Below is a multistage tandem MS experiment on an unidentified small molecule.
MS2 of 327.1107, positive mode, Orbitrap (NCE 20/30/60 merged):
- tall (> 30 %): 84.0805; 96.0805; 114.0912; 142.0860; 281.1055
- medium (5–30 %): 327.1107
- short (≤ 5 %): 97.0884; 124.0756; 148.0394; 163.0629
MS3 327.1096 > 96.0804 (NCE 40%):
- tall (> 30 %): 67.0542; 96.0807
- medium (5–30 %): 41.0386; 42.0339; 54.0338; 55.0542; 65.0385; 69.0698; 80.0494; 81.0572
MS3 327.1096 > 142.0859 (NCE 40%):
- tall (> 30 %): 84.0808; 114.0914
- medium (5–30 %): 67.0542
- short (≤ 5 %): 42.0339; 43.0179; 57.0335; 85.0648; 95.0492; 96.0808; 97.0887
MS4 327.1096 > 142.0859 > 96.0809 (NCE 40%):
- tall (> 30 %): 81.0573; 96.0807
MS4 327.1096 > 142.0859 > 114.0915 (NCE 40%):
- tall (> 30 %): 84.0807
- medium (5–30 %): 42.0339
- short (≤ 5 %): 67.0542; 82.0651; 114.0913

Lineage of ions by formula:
C15H20ClN2O4+ -(C9H10ClNO4)-> C6H10N+
C15H20ClN2O4+ -(C8H8ClNO2)-> C7H12NO2+ -(CH2O2)-> C6H10N+
C15H20ClN2O4+ -(C8H8ClNO2)-> C7H12NO2+ -(CO)-> C6H12NO+
In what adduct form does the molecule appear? [M+H]+
MolecularFormula: C15H19ClN2O4
Deduced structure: COc1ccc(NC(=O)CN2CCCC2(C)C(=O)O)cc1Cl
